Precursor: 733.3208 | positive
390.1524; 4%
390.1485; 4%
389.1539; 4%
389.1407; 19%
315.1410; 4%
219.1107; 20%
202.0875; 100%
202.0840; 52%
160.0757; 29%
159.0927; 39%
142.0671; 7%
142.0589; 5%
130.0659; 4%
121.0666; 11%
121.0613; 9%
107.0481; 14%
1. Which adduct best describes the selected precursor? [2M+H]+
2. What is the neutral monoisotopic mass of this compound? 366.1580
3. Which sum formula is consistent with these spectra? C21H22N2O4
4. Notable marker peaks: 159.0927 = tryptophan immonium; 130.0659 = indolylmethyl (quinolinium)
5. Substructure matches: ester; amide; phenol; methoxy; benzene ring; indole
6. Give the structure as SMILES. COC(=O)C(Cc1c[nH]c2ccccc12)NC(=O)CCc1ccccc1O
7. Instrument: Bruker timsTOF Pro 2
8. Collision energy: 60 eV
9. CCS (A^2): 264.5
